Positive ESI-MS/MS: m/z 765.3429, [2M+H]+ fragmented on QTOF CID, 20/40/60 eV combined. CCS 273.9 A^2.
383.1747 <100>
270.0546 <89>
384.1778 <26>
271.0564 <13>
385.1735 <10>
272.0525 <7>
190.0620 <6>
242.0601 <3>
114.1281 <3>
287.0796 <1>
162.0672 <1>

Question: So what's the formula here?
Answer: C17H26N4O4S
Question: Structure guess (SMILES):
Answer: CC1CCC(NC(=O)Cn2cnc3c(c2=O)CCN(S(C)(=O)=O)C3)CC1
